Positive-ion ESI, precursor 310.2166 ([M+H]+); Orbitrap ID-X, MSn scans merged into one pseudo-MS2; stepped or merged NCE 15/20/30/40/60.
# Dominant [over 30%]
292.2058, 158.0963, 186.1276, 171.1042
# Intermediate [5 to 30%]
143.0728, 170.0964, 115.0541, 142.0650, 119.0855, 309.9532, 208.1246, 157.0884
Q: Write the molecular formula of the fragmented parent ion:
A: C21H28NO+
Q: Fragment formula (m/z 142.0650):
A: C10H8N+
Q: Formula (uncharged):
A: C21H27NO
Q: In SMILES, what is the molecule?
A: Cc1cc(C)cc(C(O)(c2cc(C)cc(C)c2)C2CCCN2)c1
